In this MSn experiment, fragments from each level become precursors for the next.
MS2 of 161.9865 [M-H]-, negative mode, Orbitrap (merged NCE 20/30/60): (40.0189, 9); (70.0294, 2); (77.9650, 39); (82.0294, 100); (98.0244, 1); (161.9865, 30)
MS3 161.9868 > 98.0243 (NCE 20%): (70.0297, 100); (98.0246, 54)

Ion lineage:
C4H4NO4S- -(O2S)-> C4H4NO2-
Identify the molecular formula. C4H5NO4S. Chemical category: Organic acids and derivatives > Organic sulfuric acids and derivatives. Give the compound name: Acesulfame. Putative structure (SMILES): CC1=CC(=O)NS(=O)(=O)O1.
